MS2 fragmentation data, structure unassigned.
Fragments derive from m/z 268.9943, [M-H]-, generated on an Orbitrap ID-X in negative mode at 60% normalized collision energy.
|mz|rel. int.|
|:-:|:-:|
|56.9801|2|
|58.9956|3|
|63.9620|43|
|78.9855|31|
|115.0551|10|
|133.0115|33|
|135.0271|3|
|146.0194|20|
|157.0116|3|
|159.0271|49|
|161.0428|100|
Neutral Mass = 270.0021
Formula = C11H10O4S2
Rdbe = 7
Smiles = CS(=O)(=O)Cc1c(C(=O)O)sc2ccccc12
